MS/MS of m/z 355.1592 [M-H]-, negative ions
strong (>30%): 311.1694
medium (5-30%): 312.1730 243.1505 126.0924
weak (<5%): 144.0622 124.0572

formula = C16H22F2N4O3
groups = carboxylic acid; amide; piperidine
smiles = CC1(C)CC(C(=O)N2CCC(n3nnc(C(=O)O)c3C(F)F)CC2)C1
instrument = Bruker timsTOF Pro 2
collision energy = 20 eV
ccs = 197.0
